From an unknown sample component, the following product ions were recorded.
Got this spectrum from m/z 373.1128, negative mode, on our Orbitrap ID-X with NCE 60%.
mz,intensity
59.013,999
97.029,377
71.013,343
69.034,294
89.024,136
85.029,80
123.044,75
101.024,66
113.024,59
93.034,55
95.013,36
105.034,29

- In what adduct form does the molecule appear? [M-H]-
- Which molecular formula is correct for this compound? C16H22O10
- SMILES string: C=CC1C(OC2OC(CO)C(O)C(O)C2O)OC=C2C(=O)OC(O)CC21
- Proper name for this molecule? Secologanic acid
